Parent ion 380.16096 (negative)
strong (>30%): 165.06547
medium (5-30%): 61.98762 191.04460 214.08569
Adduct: [M-H]-
Candidate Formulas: C21H23N3O4 (-1.6 ppm), C14H20FN9O3 (+2.4 ppm), C15H28ClF4NO3 (-3.0 ppm), C14H28FN5O2S2 (+3.6 ppm), C14H28N3O7P (+4.6 ppm); 39 CHNOPSFCl formulas within 5 ppm
Formula: C21H23N3O4
Fragments: 214.08569 C13H12NO2-, 165.06547 C8H9N2O2-
Smiles: COc1ccc(C2C(C(=O)NCc3ccncc3)OCC(=O)N2C2CC2)cc1
Instrument: Orbitrap ID-X
Collision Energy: NCE 15%
